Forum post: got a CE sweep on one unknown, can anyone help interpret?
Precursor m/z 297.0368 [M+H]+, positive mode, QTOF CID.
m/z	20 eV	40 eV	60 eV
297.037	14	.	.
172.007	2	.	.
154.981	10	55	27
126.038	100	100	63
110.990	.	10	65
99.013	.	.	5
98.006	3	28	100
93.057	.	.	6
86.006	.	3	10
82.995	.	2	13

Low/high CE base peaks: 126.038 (C6H8NS+) / 98.006 (C4H4NS+).
Fragments	154.981 C6H3O3S+, 126.038 C6H8NS+, 110.990 C5H3OS+, 98.006 C4H4NS+, 86.006 C3H4NS+, 82.995 C4H3S+
Formula	C12H12N2O3S2
Smiles	CCC(NC(=O)c1ccc(C(=O)O)s1)c1nccs1
